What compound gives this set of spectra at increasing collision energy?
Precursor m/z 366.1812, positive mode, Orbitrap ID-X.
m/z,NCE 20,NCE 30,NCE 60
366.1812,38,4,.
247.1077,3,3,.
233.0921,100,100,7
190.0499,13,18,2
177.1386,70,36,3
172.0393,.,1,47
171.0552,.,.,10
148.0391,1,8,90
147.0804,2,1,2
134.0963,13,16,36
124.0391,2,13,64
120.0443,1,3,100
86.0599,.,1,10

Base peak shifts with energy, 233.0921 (C12H13N2O3+) first, then 120.0443 (C7H6NO+) at the top of the ramp.
Precursor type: [M+H]+. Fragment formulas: 233.0921 C12H13N2O3+, 190.0499 C10H8NO3+, 177.1386 C11H17N2+, 172.0393 C10H6NO2+, 148.0391 C8H6NO2+, 134.0963 C9H12N+, 124.0391 C6H6NO2+, 120.0443 C7H6NO+. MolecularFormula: C21H23N3O3. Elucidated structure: CN1CCN(C(=O)CC2Oc3ccccc3NC2=O)C(c2ccccc2)C1.
